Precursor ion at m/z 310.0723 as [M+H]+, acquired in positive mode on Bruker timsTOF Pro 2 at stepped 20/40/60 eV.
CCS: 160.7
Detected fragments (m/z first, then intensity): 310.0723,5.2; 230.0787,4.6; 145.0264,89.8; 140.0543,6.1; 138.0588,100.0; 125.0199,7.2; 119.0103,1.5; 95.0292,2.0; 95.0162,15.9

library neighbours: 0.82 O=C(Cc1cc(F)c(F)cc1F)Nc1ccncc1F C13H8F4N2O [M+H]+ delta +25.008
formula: C12H14F3NO3S
groups: amide, sulfone, benzene ring, aryl fluoride
smiles: CN(CCS(C)(=O)=O)C(=O)Cc1cc(F)c(F)cc1F
